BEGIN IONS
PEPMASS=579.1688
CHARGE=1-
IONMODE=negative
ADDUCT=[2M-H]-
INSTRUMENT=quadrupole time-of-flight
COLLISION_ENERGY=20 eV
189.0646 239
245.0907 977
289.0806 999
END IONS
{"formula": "C12H13F3N2O3", "smiles": "CC(C(=O)O)C(=O)Nc1cccc(NCC(F)(F)F)c1"}
